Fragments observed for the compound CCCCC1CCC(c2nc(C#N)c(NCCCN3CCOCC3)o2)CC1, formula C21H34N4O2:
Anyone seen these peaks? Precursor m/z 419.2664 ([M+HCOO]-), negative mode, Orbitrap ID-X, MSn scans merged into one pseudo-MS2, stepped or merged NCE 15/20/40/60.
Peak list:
major: [106.0043 [C4N3O-], 245.1523, 373.2591 [C21H33N4O2-]]
moderate: [44.9976, 296.0215, 325.0609]
minor: [79.0173 [C3HN3-], 246.1602 [C14H20N3O-], 354.0997]
